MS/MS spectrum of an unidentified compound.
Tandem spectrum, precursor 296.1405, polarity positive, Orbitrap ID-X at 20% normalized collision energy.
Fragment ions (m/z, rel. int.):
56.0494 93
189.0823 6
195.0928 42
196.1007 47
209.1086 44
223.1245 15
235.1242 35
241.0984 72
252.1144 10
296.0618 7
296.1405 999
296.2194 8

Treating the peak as [M+H]+ leaves a neutral of 296.1405 - 1.0073 = 295.1332 Da.
Formula: C14H18FN3O3, 0.0 ppm, RDBE 7 (one of 12 candidates at 5 ppm).
Fragments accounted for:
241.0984 C11H14FN2O3+, loss of C3H5N
235.1242 C13H16FN2O+, loss of CH3NO2
209.1086 C11H14FN2O+, loss of C3H5NO2
196.1007 C10H13FN2O+, loss of C4H6NO2
195.0928 C10H12FN2O+, loss of C4H7NO2
56.0494 C3H6N+, loss of C11H13FN2O3
Fragmentation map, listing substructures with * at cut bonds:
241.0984 *OC(=O)N(*)c1ccc(N2CCOCC2)c(F)c1
209.1086 *CN(*)c1ccc(N2CCOCC2)c(F)c1
196.1007 *N(*)c1ccc(N2CCOCC2)c(F)c1
195.0928 *N(*)c1ccc(N2CCOCC2)c(F)c1
What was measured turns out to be NCC1CN(c2ccc(N3CCOCC3)c(F)c2)C(=O)O1, i.e. C14H18FN3O3.
The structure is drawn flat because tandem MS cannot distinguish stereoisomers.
